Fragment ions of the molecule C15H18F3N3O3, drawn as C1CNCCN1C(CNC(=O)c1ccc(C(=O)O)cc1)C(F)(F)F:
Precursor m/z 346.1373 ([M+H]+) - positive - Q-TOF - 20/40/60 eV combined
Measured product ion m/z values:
mz: [65.040,93.034,121.029,124.037,149.025,152.067,181.095,260.054,346.139]
intensity: [0.02,0.02,0.19,0.02,0.69,0.04,0.13,0.20,1.00]
assignment: [null,"C6H5O+","C7H5O2+","C4H5F3N+","C8H5O3+","C6H9F3N+","C7H12F3N2+","C11H9F3NO3+","C15H19F3N3O3+"]
CCS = 177.7
